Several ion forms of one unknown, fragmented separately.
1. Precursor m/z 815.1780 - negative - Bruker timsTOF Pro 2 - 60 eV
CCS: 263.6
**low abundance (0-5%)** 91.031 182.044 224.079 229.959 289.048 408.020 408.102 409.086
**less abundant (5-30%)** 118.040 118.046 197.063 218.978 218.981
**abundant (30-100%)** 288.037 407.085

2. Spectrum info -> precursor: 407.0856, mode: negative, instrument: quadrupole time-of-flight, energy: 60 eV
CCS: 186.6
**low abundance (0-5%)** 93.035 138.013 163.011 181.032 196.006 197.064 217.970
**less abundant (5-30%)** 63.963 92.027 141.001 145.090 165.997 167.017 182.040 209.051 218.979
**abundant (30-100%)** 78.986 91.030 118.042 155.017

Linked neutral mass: 408.0926 from 815.1780 as [2M-H]-, 408.0929 from 407.0856 as [M-H]-
1. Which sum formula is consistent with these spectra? C17H20N4O4S2
2. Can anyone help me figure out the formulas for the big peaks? from the [M-H]- precursor, 218.979 C7H7O4S2-, 155.017 C7H7O2S-, 141.001 C6H5O2S-, 118.042 C6H4N3-, 78.986 CH3O2S-
3. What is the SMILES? CS(=O)(=O)c1cccc(S(=O)(=O)NC(CCC)c2nnc3ccccn23)c1
